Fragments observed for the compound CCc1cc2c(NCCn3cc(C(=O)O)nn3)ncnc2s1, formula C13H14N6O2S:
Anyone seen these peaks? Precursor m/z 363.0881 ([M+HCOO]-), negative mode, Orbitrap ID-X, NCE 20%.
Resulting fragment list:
{"mass": [68.025,81.045,112.015,204.059,218.075,245.086,273.092,317.082], "h": [15,3,5,20,2,34,100,5], "ann": ["C2H2N3-","C4H5N2-","C3H2N3O2-","C10H10N3S-","","","C12H13N6S-","C13H13N6O2S-"]}
